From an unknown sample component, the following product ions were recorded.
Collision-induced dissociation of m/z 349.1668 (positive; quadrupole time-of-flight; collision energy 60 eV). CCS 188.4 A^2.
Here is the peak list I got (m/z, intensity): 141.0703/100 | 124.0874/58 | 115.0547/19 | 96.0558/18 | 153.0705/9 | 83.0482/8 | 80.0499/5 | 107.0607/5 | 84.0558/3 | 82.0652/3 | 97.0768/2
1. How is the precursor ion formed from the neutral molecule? [M+H]+
2. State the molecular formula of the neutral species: C20H20N4O2
3. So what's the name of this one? N-{[(3-cyclopropyl-1H-pyrazol-5-yl)carbamoyl]methyl}-2-(naphthalen-1-yl)acetamide
4. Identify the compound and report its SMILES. O=C(Cc1cccc2ccccc12)NCC(=O)Nc1cc(C2CC2)n[nH]1
